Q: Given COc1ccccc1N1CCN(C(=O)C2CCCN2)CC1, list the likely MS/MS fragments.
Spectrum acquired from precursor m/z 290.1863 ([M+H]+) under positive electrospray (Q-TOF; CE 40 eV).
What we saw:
m/z (Th)|rel_int [%]
193.134|100
191.118|7
176.108|3
164.095|2
150.092|94
148.077|4
136.076|7
135.069|4
133.054|4
121.053|13
120.045|23
119.074|2
118.066|14
98.061|3
96.082|2
70.067|51
Ion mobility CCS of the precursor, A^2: 175.8
